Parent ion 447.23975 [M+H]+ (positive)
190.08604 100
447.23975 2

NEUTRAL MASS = 446.2318
CANDIDATE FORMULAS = C26H30N4O3 (+1.5 ppm), C19H40Cl2N2O5 (+2.3 ppm), C18H40ClN2O6P (+2.7 ppm); 66 CHNOPSFCl formulas within 5 ppm
FORMULA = C26H30N4O3
SMILES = Cc1nc2ccccc2c(=O)n1CC1CCN(C(=O)c2ccc(N3CCOCC3)cc2)CC1
INSTRUMENT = Orbitrap ID-X
COLLISION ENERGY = 20% (normalized)
